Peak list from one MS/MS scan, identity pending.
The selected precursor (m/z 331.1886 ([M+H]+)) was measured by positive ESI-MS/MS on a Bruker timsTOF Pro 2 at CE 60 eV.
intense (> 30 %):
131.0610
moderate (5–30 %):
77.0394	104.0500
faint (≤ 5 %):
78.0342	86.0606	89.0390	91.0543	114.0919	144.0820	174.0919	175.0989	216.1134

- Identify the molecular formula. C16H22N6O2
- Any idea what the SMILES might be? CN(CCN1CCOCC1)C(=O)Cc1ccc(-n2cnnn2)cc1
